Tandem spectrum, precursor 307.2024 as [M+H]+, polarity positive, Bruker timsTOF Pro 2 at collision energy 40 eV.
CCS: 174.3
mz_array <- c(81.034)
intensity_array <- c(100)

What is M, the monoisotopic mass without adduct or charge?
306.1943
Write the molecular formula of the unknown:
C17H26N2O3
Q: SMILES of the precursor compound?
C1CCCCC1N(Cc1ccoc1)C(=O)NCC1CCCO1
